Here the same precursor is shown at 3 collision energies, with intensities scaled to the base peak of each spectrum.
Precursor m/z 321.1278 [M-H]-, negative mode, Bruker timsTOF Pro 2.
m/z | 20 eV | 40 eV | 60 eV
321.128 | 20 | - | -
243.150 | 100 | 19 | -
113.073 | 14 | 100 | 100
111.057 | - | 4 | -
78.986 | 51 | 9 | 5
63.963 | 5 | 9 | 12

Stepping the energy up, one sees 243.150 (C15H19N2O-) lose its lead to 113.073 (C5H9N2O-).
1. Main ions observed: 243.150 C15H19N2O-, 113.073 C5H9N2O-, 78.986 CH3O2S-, 63.963 O2S-
2. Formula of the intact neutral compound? C16H22N2O3S
3. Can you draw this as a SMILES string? CS(=O)(=O)N1CCCC1C(=O)NC1CCCc2ccccc21
